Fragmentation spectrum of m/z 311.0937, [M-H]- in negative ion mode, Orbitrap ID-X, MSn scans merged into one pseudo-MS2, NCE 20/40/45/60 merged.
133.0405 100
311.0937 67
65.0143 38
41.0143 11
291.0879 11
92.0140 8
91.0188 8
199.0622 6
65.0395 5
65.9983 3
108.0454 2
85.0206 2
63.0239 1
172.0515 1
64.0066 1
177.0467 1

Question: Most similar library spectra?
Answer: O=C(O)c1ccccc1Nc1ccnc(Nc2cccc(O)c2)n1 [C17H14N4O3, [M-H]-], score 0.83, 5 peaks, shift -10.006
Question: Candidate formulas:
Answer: C11H13F5N4O (+0.1 ppm), C15H17FO6 (+0.2 ppm), C16H21FOS2 (-2.6 ppm), C12H18F2O7 (-3.5 ppm), C16H13FN4O2 (-4.1 ppm); 25 CHNOPSFCl formulas within 5 ppm
Question: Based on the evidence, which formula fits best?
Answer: C16H13FN4O2
Question: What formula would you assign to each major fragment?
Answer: 291.0879 C16H11N4O2-, 199.0622 C10H7N4O-, 91.0188 C6H3O-, 65.0395 C5H5-
Question: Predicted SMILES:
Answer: Oc1cccc(Nc2ncc(F)c(Nc3cccc(O)c3)n2)c1
